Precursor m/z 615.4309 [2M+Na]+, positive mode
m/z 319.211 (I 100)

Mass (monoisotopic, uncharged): 296.2212. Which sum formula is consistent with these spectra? C15H28N4O2. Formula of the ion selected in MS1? C30H56N8NaO4+. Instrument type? Bruker timsTOF Pro 2. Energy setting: 40 eV. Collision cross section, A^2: 269.3.
